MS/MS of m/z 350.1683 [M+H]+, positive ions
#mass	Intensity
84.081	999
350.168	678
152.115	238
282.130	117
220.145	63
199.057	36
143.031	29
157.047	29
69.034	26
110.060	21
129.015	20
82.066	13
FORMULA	C18H21F2N3O2
DIAGNOSTIC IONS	84.081 = tetrahydropyridinium (piperidine type)
SMILES	O=C(CCCOc1ccc(F)cc1F)N1CCCC(n2cccn2)C1
NAME	4-(2,4-difluorophenoxy)-1-[3-(1H-pyrazol-1-yl)piperidin-1-yl]butan-1-one
INSTRUMENT	Bruker timsTOF Pro 2
COLLISION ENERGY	stepped 20/40/60 eV
CCS	173.2
